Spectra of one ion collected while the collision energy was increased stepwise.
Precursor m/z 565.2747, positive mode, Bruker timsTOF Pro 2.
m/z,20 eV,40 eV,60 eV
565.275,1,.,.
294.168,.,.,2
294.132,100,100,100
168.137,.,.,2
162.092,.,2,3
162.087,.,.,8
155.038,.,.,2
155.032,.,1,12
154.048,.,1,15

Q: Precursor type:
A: [2M+Na]+
Q: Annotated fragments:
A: 294.132 C13H21NNaO5+, 154.048 C5H9NNaO3+
Q: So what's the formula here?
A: C13H21NO5
Q: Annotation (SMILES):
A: O=C(O)CC1(NC(=O)C2COCCO2)CCCCC1
